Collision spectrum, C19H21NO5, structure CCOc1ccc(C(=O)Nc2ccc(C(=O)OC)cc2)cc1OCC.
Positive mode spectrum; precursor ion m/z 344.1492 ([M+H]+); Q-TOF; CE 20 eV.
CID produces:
111.044 162
121.065 61 C8H9O+
139.076 350 C8H11O2+
165.055 45 C9H9O3+
167.107 148 C10H15O2+
178.050 83 C9H8NO3+
193.086 571 C11H13O3+
344.150 999 C19H22NO5+
